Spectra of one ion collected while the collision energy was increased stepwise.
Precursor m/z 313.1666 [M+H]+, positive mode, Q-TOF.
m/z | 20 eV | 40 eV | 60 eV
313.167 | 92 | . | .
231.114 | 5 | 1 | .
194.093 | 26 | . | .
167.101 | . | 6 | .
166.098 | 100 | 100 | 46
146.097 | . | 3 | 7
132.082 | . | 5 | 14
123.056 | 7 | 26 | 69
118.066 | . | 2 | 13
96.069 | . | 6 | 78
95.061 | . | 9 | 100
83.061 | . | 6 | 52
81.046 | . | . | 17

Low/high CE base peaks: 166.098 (C8H12N3O+) / 95.061 (C5H7N2+).
1. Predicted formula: C17H20N4O2
2. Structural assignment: Cc1nccn1CC(=O)NC(C)C(=O)N1CCc2ccccc21
